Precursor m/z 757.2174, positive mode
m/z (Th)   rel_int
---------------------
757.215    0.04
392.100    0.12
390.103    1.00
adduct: [2M+Na]+
neutral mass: 367.1137
formula: C15H21N5O2S2
instrument: Bruker timsTOF Pro 2
collision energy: 20 eV
ccs: 264.1
